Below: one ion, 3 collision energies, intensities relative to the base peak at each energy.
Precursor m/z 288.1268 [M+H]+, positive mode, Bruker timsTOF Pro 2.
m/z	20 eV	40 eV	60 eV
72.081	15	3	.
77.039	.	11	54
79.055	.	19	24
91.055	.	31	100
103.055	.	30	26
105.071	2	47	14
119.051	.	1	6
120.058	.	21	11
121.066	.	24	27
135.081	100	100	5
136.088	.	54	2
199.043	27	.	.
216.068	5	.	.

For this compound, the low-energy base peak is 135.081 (C9H11O+) and the high-energy base peak is 91.055 (C7H7+).
Q: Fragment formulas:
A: 199.043 C9H11O3S+, 136.088 C9H12O+, 135.081 C9H11O+, 121.066 C8H9O+, 120.058 C8H8O+, 105.071 C8H9+, 103.055 C8H7+, 91.055 C7H7+
Q: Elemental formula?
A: C13H21NO4S
Q: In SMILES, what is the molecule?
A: N(C(CC)CO)S(=O)(=O)c1cc(OC)c(C)cc1C
